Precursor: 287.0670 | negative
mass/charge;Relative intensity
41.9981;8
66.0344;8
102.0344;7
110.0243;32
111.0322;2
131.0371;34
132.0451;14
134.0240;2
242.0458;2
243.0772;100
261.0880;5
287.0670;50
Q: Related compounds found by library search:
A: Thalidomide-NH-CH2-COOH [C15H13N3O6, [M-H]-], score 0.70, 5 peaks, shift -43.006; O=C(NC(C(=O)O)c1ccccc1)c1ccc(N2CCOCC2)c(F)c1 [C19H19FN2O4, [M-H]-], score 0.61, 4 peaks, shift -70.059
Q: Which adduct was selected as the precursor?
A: [M-H]-
Q: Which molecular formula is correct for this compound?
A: C14H12N2O5
Q: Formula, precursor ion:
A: C14H11N2O5-
Q: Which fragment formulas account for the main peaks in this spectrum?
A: 243.0772 C13H11N2O3-; 132.0451 C8H6NO-; 131.0371 C8H5NO-; 110.0243 C5H4NO2-; 102.0344 C7H4N-; 66.0344 C4H4N-; 41.9981 CNO-
Q: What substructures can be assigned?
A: carboxylic acid; lactam; imide; benzene ring
Q: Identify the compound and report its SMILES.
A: O=C1CCC(N2Cc3ccc(C(=O)O)cc3C2=O)C(=O)N1
Q: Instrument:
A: Orbitrap ID-X
Q: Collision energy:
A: merged NCE 20/30/60
